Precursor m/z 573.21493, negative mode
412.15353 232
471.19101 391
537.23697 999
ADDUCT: [M+Cl]-
FORMULA: C28H35ClN6O3
RDBE: 14
SMILES: COc1c(Nc2ncc(Cl)c(NC3C4C=CC(C4)C3C(N)=O)n2)ccc2c1CCC(N1CCOCC1)CC2
INSTRUMENT: Orbitrap ID-X
COLLISION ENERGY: stepped or merged NCE 15/20/60
